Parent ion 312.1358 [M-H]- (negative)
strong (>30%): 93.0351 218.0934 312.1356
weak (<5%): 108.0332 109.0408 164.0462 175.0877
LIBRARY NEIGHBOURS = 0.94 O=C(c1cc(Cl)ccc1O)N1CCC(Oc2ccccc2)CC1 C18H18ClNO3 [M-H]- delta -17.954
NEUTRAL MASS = 313.1426
CANDIDATE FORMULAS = C17H19N3O3 (+1.4 ppm), C12H20ClN7O (+4.1 ppm), C12H25FNO5P (-7.5 ppm); 35 CHNOPSFCl formulas within 10 ppm
FORMULA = C17H19N3O3
FRAGMENTS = 218.0934 C11H12N3O2-, 175.0877 C10H11N2O-, 93.0351 C6H5O-
RDBE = 10
SMILES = c1cccc(OC2CCN(C(=O)c3cc(C(N)=O)c[nH]3)CC2)c1
INSTRUMENT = Bruker timsTOF Pro 2
COLLISION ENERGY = 20/40/60 eV combined
CCS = 184.7
